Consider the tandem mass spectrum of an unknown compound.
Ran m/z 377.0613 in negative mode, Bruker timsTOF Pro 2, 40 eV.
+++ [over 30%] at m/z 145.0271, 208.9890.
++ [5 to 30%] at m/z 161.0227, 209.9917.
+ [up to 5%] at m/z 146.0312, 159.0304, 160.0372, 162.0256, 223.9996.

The [M-H]- assignment implies a neutral mass of 377.0613 + 1.0073 = 378.0686 Da.
Q: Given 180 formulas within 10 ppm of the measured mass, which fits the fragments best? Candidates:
C17H15FN2O5S 0.0 ppm, 100%
C15H17F3N2O2S2 +0.6 ppm, 100%
C16H21F2O2PS2 -0.8 ppm, 100%
C13H14N8O2S2 +1.2 ppm, 100%
C11H15ClN6O7 -1.3 ppm, 100%
Equally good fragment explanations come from C15H17F3N2O2S2 and C13H14N8O2S2. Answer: C15H17F3N2O2S2, with +0.6 ppm error and RDBE 7.
Product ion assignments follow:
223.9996 C7H5F3NO2S-, loss of C8H11NS
208.9890 C7H4F3O2S-, loss of C8H12N2S
145.0271 C7H4F3-, loss of C8H12N2O2S2
The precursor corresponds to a C15H17F3N2O2S2 species with structure CN(C)C(CNS(=O)(=O)c1ccc(C(F)(F)F)cc1)c1cccs1.
